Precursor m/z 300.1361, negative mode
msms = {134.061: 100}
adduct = [M-H]-
neutral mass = 301.1426
formula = C16H19N3O3
fragments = 134.061 C8H8NO-
smiles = Cc1ccc(C(=O)NCc2c(C)nn(C)c2C)cc1C(=O)O
instrument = Bruker timsTOF Pro 2
collision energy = 40 eV
ccs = 196.7
